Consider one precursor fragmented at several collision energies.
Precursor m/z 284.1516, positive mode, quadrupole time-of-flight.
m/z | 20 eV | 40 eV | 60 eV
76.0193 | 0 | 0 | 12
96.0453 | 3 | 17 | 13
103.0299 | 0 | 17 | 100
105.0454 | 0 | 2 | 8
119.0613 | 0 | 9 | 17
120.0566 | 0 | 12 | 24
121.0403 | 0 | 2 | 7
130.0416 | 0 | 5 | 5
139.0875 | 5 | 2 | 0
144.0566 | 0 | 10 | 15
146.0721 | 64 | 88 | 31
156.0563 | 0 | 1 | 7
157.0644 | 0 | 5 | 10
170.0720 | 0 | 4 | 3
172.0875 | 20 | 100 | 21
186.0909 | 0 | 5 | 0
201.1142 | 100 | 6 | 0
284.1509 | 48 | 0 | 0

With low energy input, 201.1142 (C11H13N4+) is the prominent product ion; with high energy input, 103.0299 (C6H3N2+) is.
Which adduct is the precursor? [M+H]+. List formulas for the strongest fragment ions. 201.1142 C11H13N4+, 172.0875 C10H10N3+, 146.0721 C8H8N3+, 144.0566 C8H6N3+, 120.0566 C6H6N3+, 119.0613 C7H7N2+, 103.0299 C6H3N2+, 96.0453 C5H6NO+. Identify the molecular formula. C15H17N5O. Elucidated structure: Cc1cc(CN2CCN(c3ccc(C#N)cn3)CC2)on1. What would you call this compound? 6-{4-[(3-methyl-1,2-oxazol-5-yl)methyl]piperazin-1-yl}pyridine-3-carbonitrile.
